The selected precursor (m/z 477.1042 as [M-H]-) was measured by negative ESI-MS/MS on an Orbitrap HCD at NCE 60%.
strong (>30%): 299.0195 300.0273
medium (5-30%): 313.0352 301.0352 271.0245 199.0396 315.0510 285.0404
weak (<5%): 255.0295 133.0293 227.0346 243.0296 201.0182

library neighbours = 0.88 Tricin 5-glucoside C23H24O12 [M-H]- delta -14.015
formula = C22H22O12
fragments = 313.0352 C16H9O7-; 301.0352 C15H9O7-; 300.0273 C15H8O7-; 299.0195 C15H7O7-; 271.0245 C14H7O6-
class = Phenylpropanoids and polyketides > Flavonoids
np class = Shikimates and Phenylpropanoids; Flavonoids
groups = phenol; alcohol; methoxy; glycoside; benzene ring
name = Nepitrin
smiles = COc1c(OC2OC(CO)C(O)C(O)C2O)cc2oc(-c3ccc(O)c(O)c3)cc(=O)c2c1O
reported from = Salvia rosmarinus, Pentanema britannicum, among others
